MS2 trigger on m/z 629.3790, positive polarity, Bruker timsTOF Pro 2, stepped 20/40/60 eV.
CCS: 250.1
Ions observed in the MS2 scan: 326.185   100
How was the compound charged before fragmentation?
[2M+Na]+
Assigned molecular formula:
C17H25N3O2
Fragmentation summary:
326.185 C17H25N3NaO2+
